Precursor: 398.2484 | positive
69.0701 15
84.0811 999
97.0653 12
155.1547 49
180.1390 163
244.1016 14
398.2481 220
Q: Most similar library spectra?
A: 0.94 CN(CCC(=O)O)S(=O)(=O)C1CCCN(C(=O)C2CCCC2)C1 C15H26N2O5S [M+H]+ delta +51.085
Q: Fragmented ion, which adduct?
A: [M+H]+
Q: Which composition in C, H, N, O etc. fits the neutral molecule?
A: C20H35N3O3S
Q: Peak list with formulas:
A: 180.1390 C11H18NO+; 155.1547 C9H19N2+; 84.0811 C5H10N+
Q: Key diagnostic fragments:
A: 84.0811 = tetrahydropyridinium (piperidine type)
Q: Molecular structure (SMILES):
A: O=C(C1CCCC1)N1CCCC(S(=O)(=O)N2CCCC2CN2CCCC2)C1
Q: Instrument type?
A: Bruker timsTOF Pro 2
Q: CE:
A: 40 eV
Q: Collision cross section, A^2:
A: 187.5
